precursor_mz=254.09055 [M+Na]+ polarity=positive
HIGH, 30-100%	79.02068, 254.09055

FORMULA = C12H13N3O2
PRECURSOR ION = C12H13N3NaO2+
INSTRUMENT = Orbitrap ID-X
COLLISION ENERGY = NCE 30
